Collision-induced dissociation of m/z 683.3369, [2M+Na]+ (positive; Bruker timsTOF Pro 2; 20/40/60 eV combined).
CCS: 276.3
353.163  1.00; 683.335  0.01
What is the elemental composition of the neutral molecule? C22H22N2O. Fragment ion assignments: 353.163 C22H22N2NaO+.
